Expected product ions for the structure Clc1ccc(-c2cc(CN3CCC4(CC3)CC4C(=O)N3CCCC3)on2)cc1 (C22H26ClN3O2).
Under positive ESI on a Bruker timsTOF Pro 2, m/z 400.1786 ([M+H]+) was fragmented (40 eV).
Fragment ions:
| m/z | rel. int. | ion |
|---|---|---|
| 98.0604 | 82 | C5H8NO+ |
| 150.0916 | 51 | C9H12NO+ |
| 164.0267 | 100 | C9H7ClN+ |
| 180.1386 | 75 | C11H18NO+ |
| 192.0215 | 41 | C10H7ClNO+ |
| 221.0484 | 35 | C11H10ClN2O+ |
| 221.1653 | 50 | C13H21N2O+ |
